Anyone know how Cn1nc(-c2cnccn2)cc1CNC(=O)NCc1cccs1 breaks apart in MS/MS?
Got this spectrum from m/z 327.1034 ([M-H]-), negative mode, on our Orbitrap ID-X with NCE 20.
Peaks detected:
327.1030 (1.000) [C15H15N6OS-], 112.0220 (0.723) [C5H6NS-], 138.0012 (0.320) [C6H4NOS-], 255.0996 (0.279), 159.0668 (0.242) [C8H7N4-], 167.0279 (0.193) [C7H7N2OS-], 82.9955 (0.152) [C4H3S-], 243.0986 (0.151) [C11H11N6O-], 110.0064 (0.124) [C5H4NS-], 154.0197 (0.096)
